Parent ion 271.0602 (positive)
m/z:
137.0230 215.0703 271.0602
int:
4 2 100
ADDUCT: [M+H]+
FORMULA: C15H10O5
CLASS: Aurone flavonoids
NP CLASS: Shikimates and Phenylpropanoids > Flavonoids
SMILES: O=C1C(=Cc2ccc(O)c(O)c2)Oc2cc(O)ccc21
NAME: Sulfuretin
REPORTED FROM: Toxicodendron vernicifluum, Dalbergia odorifera and others
INSTRUMENT: Orbitrap ID-X
COLLISION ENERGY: 20% (normalized)
